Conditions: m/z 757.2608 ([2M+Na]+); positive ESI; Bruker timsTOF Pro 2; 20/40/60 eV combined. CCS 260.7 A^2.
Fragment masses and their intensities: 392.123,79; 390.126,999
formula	C20H21N3O2S
